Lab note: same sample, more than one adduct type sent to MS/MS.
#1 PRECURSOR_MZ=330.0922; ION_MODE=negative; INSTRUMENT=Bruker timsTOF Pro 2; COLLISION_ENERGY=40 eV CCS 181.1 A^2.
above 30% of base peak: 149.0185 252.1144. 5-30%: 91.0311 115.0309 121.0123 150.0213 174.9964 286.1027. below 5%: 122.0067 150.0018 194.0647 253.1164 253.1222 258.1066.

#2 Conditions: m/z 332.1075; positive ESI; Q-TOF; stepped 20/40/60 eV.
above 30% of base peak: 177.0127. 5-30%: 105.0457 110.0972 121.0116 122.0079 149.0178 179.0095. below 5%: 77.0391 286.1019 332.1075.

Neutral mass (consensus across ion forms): 331.0995 from 330.0922 as [M-H]-, 331.1002 from 332.1075 as [M+H]+
Best-fit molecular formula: C16H17N3O3S
Fragmentation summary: from the [M-H]- precursor, 286.1027 C15H16N3OS-; 194.0647 C10H12NOS-; 174.9964 C8H3N2OS-; 149.0185 C7H5N2S-
Tentative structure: O=C(O)C1C2CCCC2CN1C(=O)c1ccc(-c2cc[nH]n2)s1
Which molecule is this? 2-[5-(1H-pyrazol-3-yl)thiophene-2-carbonyl]-octahydrocyclopenta[c]pyrrole-1-carboxylic acid
